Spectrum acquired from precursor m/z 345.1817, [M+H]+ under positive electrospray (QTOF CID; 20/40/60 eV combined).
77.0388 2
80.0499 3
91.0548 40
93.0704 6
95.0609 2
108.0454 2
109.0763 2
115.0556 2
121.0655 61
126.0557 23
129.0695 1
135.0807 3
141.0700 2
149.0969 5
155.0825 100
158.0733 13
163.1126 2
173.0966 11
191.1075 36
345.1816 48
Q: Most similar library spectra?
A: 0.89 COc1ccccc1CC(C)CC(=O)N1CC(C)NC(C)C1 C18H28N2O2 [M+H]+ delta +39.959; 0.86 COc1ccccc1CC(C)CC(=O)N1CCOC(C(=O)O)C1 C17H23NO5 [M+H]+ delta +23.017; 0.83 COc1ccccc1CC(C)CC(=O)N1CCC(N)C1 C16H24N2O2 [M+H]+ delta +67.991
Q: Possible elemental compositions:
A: C19H30ClFS (+1.0 ppm), C19H24N2O4 (+2.4 ppm), C16H25F5O2 (-8.9 ppm); 52 CHNOPSFCl formulas within 10 ppm
Q: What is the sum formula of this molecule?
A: C19H24N2O4
Q: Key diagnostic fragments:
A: 91.0548 = benzyl/tropylium
Q: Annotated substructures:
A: amide, alcohol, methoxy, benzene ring
Q: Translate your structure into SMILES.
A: COc1ccccc1CC(C)CC(=O)N1CC(c2cc(CO)on2)C1
